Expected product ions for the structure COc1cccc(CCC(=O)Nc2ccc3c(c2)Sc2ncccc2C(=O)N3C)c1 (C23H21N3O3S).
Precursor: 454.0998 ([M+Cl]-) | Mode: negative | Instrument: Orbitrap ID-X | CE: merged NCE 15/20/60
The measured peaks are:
41.9980 7 CNO-
197.0711 10
207.0224 12
222.0660 23
255.0458 8
256.0541 34
418.1231 100 C23H20N3O3S-
454.1003 23
